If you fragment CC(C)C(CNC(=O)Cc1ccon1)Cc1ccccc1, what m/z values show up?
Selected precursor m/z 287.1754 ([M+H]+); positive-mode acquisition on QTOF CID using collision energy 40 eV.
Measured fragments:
+++ [over 30%]: 91.055, 105.070
++ [5 to 30%]: 82.029, 110.024
+ [up to 5%]: 103.055
Collision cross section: 165.6
